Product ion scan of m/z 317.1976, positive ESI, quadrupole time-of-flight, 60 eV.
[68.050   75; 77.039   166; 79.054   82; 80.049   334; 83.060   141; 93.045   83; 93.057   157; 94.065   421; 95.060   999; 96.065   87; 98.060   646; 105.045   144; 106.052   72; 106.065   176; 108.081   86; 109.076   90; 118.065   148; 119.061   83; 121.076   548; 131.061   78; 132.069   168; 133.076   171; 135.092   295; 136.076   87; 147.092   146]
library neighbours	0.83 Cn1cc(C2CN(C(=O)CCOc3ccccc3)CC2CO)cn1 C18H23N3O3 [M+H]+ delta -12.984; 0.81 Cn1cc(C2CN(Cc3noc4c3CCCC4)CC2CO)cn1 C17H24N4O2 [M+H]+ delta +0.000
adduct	[M+H]+
formula	C17H24N4O2
precursor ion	C17H25N4O2+
fragments	121.076 C7H9N2+; 98.060 C5H8NO+; 95.060 C5H7N2+
smiles	Cn1cc(C2CN(C(=O)CCCn3cccc3)CC2CO)cn1
